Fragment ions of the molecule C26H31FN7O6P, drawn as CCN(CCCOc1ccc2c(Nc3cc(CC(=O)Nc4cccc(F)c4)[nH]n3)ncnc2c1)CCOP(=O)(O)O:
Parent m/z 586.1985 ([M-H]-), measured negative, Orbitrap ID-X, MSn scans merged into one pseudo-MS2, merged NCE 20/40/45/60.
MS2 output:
586.197 65
506.232 7
475.148 4
377.116 12
369.203 6
266.067 17
240.088 43
239.081 15
238.073 6
185.046 9
118.030 6
78.959 100
